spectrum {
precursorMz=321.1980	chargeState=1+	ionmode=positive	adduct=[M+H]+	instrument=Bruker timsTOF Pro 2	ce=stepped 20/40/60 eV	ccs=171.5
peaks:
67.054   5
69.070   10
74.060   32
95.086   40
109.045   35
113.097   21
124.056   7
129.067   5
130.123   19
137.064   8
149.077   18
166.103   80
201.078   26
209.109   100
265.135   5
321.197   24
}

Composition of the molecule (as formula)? C18H25FN2O2. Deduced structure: CC1(C)CC(NC(=O)NCC2(c3ccc(F)cc3)CC2)CCO1.
